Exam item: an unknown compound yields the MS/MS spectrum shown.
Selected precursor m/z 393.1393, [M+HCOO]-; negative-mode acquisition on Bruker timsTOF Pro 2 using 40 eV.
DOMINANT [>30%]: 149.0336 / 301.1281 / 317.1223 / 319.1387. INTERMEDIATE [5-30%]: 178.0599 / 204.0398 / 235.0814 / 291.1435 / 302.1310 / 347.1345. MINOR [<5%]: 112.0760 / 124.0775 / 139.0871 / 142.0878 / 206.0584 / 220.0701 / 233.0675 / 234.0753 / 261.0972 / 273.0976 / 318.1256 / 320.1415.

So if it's [M+HCOO]-, the molecule itself is 393.1393 - 44.9982 = 348.1411 Da.
Of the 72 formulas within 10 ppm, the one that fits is C14H19F3N4O3 (+0.5 ppm, RDBE 6).
Subformula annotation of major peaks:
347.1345 C14H18F3N4O3-, loss of formic acid from the adduct (CH2O2)
319.1387 C13H18F3N4O2-, loss of C2H2O3
317.1223 C13H16F3N4O2-, loss of C2H4O3
301.1281 C13H16F3N4O-, loss of C2H4O4
291.1435 C12H18F3N4O-, loss of C3H2O4
235.0814 C8H10F3N4O-, loss of C7H10O4
204.0398 C7H5F3N3O-, loss of C8H15NO4
178.0599 C6H7F3N3-, loss of C9H13NO5
149.0336 C5H4F3N2-, loss of C10H16N2O5
Substructures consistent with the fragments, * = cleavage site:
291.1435 *CCCCN(*)CC(=O)NCc1cn(C)nc1C(F)(F)F
235.0814 *N(*)CC(=O)NCc1cn(C)nc1C(F)(F)F
204.0398 *C(=O)NCc1cn(C)nc1C(F)(F)F
178.0599 *NCc1cn(C)nc1C(F)(F)F
Our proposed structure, Cn1cc(CNC(=O)CN2CCCCC(O)C2=O)c(C(F)(F)F)n1, matches the formula C14H19F3N4O3.
